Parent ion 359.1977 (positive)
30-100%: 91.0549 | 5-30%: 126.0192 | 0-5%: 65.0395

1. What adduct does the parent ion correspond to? [M+H]+
2. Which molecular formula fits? C20H26N2O4
3. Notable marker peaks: 91.0549 = benzyl/tropylium
4. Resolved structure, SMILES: COc1cc(C(=O)N(Cc2ccccc2)C2CC(C)(C)OC2(C)C)on1
5. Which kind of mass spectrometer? Bruker timsTOF Pro 2
6. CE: 60 eV
7. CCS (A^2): 184.4
